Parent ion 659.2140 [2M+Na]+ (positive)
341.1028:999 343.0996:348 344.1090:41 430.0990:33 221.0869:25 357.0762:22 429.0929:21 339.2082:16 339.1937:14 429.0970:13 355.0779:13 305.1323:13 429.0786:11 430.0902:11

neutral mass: 318.1135
formula: C17H19ClN2O2
instrument: Bruker timsTOF Pro 2
collision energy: 20 eV
ccs: 236.9
